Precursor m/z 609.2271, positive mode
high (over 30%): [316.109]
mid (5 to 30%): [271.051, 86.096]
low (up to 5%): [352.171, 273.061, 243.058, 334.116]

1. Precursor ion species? [2M+Na]+
2. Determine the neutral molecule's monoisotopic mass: 293.1198
3. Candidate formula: C14H19N3O2S
4. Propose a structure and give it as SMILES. COc1ccc2nc(NC(=O)C(C)(C)N(C)C)sc2c1
5. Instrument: Bruker timsTOF Pro 2
6. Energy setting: 40 eV
7. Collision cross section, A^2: 250.5
